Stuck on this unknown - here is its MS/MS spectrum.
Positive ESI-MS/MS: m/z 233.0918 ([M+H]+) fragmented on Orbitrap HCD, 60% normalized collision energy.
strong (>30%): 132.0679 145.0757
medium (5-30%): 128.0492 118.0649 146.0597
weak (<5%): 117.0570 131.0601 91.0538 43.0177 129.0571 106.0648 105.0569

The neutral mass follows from [M+H]+ as 233.0918 - 1.0073 = 232.0845 Da.
7 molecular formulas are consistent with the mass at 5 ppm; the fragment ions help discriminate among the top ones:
C10H14F2N2S -0.2 ppm, 57%
C12H12N2O3 -1.2 ppm, 100%
C7H13ClN6O +2.5 ppm, 5%
C6H13N6O2P +3.3 ppm, 98%
best_formula=C12H12N2O3 ppm_error=-1.2 rdbe=8
Sub-formulas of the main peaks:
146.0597 C9H8NO+, loss of C3H5NO2
145.0757 C9H9N2+, loss of C3H4O3
132.0679 C8H8N2+, loss of C4H5O3
131.0601 C8H7N2+, loss of C4H6O3
128.0492 C9H6N+, loss of C3H7NO3
118.0649 C8H8N+, loss of C4H5NO3
117.0570 C8H7N+, loss of C4H6NO3
Parts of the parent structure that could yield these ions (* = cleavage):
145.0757 *Cn1ccc2c(N*)cccc21
132.0679 *Nc1cccc2c1ccn2*
131.0601 *Nc1cccc2c1ccn2*
128.0492 *Cn1ccc2c(*)cccc21
Taken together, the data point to CC(=O)Nc1cccc2c1ccn2CC(=O)O (C12H12N2O3).
